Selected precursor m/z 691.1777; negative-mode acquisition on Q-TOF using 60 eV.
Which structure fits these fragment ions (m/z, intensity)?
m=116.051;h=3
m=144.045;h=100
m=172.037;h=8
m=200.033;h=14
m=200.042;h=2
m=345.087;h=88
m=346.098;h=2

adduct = [2M-H]-
neutral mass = 346.0929
formula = C18H13F3N2O2
fragments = 200.033 C9H5F3NO-; 144.045 C9H6NO-; 116.051 C8H6N-
smiles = O=C(NCc1cccc(C(F)(F)F)c1)c1cc(=O)[nH]c2ccccc12
